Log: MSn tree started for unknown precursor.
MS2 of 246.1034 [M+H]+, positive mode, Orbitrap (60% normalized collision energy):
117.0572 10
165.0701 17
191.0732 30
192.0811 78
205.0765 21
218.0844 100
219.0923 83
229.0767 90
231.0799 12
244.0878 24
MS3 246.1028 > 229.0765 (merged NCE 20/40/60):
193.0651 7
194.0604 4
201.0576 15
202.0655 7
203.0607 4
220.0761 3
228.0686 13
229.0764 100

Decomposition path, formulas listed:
C16H12N3+ -(H3N)-> C16H9N2+
From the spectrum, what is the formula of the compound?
C16H11N3
Into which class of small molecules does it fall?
Indoles
Resolved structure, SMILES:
N#CC(=Cc1cccnc1)c1c[nH]c2ccccc12
What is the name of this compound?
Paprotrain
